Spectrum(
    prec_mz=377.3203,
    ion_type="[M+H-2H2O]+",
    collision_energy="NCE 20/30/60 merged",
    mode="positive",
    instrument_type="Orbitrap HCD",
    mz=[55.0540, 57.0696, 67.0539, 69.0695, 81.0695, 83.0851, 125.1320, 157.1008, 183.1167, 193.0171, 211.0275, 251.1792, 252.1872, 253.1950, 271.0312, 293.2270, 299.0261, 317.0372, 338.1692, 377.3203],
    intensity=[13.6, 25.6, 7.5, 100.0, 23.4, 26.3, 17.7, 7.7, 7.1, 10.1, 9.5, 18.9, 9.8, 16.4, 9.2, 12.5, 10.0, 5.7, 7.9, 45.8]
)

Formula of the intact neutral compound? C28H44O2
Contained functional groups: alcohol, epoxide, steroid-type tetracycle
Structure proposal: CC(C)C(C)C=CC(C)C1CCC2C3=CC4OC45CC(O)CCC5(C)C3CCC21C
Identified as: 5,6-Epoxyergosterol
Occurs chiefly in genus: Ophiocordyceps
